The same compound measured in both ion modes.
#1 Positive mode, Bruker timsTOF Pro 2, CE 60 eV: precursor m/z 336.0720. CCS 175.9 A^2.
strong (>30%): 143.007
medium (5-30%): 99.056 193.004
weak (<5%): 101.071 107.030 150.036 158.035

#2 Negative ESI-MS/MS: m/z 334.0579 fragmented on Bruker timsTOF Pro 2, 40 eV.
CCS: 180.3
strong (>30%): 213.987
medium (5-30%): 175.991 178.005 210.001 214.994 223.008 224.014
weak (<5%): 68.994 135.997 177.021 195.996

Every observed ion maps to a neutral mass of 335.0647 from 336.0720 as [M+H]+; 335.0652 from 334.0579 as [M-H]-.
Q: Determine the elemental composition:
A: C13H13ClF3N3O2
Q: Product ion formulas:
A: from the [M+H]+ precursor, 193.004 C8H5ClF3+, 99.056 C4H7N2O+
Q: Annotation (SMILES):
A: O=C1CN(C(=O)NC(c2ccc(Cl)cc2)C(F)(F)F)CCN1
